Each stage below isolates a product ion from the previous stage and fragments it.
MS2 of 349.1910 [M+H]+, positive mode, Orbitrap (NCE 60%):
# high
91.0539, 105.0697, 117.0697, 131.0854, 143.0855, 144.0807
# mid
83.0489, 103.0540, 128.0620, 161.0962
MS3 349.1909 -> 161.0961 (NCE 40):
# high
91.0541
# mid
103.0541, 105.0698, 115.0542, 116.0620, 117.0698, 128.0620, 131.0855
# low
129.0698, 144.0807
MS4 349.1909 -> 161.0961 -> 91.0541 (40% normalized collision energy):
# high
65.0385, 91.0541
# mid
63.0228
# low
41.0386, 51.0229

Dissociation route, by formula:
C22H25N2O2+ -(C11H12N2O)-> C11H13O+ -(C4H6O)-> C7H7+
- Provide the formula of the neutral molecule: C22H24N2O2
- What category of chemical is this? Indoles
- Write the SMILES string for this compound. O=C(NCCc1c[nH]c2ccccc12)C1(c2ccccc2)CCOCC1
